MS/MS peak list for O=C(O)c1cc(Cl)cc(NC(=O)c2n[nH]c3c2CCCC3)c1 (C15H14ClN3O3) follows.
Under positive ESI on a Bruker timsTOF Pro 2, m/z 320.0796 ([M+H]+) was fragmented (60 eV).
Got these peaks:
Abundant:
149.0712 [C8H9N2O+]
Less abundant:
77.0391 [C6H5+] / 91.0546 / 94.0656 [C6H8N+] / 121.0400 [C6H5N2O+]
Low abundance:
80.0499 / 121.0765 [C7H9N2+]
